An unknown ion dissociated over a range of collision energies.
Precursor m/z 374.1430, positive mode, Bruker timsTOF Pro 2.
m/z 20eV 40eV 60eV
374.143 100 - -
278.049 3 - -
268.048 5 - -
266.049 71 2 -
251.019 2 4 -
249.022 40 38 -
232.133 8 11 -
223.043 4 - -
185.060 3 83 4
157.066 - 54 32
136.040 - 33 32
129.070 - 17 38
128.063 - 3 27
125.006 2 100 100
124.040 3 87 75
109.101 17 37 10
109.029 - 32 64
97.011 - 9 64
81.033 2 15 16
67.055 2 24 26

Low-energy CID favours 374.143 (C20H24NO4S+), whereas high-energy CID favours 125.006 (C6H5OS+).
adduct: [M+H-H2O]+
fragments: 266.049 C12H12NO4S+, 249.022 C12H9O4S+, 232.133 C14H18NO2+, 136.040 C7H6NO2+, 125.006 C6H5OS+, 124.040 C6H6NO2+, 109.101 C8H13+, 109.029 C6H5O2+
formula: C20H25NO5S
smiles: O=C(NCC1(O)CCCCCC1)c1occc1CS(=O)(=O)c1ccccc1
name: 3-[(benzenesulfonyl)methyl]-N-[(1-hydroxycycloheptyl)methyl]furan-2-carboxamide
